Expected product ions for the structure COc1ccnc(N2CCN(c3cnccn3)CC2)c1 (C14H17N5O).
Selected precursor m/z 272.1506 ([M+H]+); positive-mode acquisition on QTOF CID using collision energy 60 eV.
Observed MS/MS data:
No. | mass/charge | Relative (%) | ion
1 | 79.0305 | 29 | C4H3N2+
2 | 93.0219 | 42 | 
3 | 95.0615 | 26 | C5H7N2+
4 | 107.0615 | 22 | C6H7N2+
5 | 108.0454 | 100 | C6H6NO+
6 | 108.0692 | 78 | C6H8N2+
7 | 119.0614 | 12 | C7H7N2+
8 | 122.0721 | 38 | C6H8N3+
9 | 133.0766 | 14 | C8H9N2+
10 | 135.0560 | 11 | C7H7N2O+
11 | 136.0638 | 11 | 
12 | 151.0877 | 52 | C8H11N2O+
Collision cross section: 165.2
